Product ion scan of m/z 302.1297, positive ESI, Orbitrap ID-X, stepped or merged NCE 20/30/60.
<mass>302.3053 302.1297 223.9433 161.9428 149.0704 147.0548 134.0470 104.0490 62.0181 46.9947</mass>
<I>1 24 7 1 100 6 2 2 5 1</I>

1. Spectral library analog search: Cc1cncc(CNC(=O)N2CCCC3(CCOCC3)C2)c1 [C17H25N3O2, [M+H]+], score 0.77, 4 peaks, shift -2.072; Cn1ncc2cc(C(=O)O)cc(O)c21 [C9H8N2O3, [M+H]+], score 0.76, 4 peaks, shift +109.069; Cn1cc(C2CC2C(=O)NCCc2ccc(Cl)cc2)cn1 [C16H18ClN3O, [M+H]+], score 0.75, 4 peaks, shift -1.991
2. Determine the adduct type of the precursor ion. [M+H]+
3. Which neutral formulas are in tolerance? C16H16FN3O2 (-0.8 ppm), C7H18F2N7O2P (-1.1 ppm), C8H20FN5O4S (+1.4 ppm), C11H25ClNO4P (+4.8 ppm); 19 CHNOPSFCl formulas within 5 ppm
4. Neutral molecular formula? C16H16FN3O2
5. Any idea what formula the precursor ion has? C16H17FN3O2+
6. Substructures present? amide; benzene ring; aryl fluoride
7. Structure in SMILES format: [nH]1nc2c(cc1=O)CC(NC(=O)Cc1cccc(F)c1)CC2
8. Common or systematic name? 2-(3-fluorophenyl)-N-(3-oxo-2,3,5,6,7,8-hexahydrocinnolin-6-yl)acetamide
